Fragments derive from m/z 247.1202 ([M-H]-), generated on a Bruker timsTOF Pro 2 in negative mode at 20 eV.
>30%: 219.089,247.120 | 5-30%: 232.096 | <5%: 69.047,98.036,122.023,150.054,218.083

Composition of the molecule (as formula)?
C12H16N4O2
Identify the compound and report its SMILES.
c1(C)occ(C)c1C(=O)NCc1ncnn1CC
